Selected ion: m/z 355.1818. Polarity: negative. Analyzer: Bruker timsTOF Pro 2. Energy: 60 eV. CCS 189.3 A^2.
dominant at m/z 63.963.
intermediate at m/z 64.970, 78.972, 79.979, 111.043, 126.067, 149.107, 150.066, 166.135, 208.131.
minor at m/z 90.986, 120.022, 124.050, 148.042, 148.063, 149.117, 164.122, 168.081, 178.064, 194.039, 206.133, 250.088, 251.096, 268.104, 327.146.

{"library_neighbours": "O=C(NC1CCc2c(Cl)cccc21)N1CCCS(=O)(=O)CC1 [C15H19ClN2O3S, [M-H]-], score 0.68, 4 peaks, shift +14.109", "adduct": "[M-H]-", "formula": "C16H28N4O3S", "precursor_ion": "C16H27N4O3S-", "groups": "sulfonamide", "smiles": "Cn1nc(CC2CCCCC2NS(=O)(=O)CC2CCC2)n(C)c1=O"}
